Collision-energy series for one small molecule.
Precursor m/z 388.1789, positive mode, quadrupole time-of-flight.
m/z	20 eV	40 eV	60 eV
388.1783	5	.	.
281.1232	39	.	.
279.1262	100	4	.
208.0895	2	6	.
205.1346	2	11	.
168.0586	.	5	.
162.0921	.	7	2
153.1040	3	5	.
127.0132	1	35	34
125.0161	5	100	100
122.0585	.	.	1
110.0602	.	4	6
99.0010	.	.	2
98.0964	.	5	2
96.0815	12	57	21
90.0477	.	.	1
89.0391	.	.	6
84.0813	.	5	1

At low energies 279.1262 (C15H20ClN2O+) dominates the spectrum; 125.0161 (C7H6Cl+) does so at high energies.
Question: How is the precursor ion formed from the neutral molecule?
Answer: [M+H]+
Question: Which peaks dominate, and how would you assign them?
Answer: 279.1262 C15H20ClN2O+; 125.0161 C7H6Cl+; 96.0815 C6H10N+
Question: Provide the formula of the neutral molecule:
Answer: C21H26ClN3O2
Question: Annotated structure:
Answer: Cc1cnccc1OC1CCN(CC(=O)N(C)Cc2ccc(Cl)cc2)CC1
